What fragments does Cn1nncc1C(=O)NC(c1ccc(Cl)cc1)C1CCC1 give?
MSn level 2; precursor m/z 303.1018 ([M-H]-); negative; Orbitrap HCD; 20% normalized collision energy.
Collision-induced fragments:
(303.1012, 1000) = C15H16ClN4O-
(220.0529, 397) = C12H11ClNO-
(192.0216, 135) = C10H7ClNO-
(82.0406, 571) = C3H4N3-
(80.0501, 89) = C5H6N-
(54.0344, 640)
(52.0188, 21)
(41.9981, 46) = CNO-
